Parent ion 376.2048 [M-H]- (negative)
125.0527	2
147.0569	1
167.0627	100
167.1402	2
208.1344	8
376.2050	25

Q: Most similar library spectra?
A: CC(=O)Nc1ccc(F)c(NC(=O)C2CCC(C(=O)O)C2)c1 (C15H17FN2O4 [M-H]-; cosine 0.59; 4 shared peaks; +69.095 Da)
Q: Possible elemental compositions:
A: C20H28FN3O3 (+1.6 ppm), C10H26F3N9O3 (+2.7 ppm), C23H27N3O2 (+4.6 ppm), C18H25F2N7 (-5.0 ppm), C18H27F4N3O (+8.1 ppm); 44 CHNOPSFCl formulas within 10 ppm
Q: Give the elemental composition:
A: C20H28FN3O3
Q: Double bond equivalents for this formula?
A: 8
Q: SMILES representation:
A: CC(=O)Nc1cc(NC(=O)C2(CC(=O)NC(C)(C)C)CCCC2)ccc1F
Q: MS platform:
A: Bruker timsTOF Pro 2
Q: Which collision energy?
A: 20 eV
Q: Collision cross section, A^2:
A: 193.3
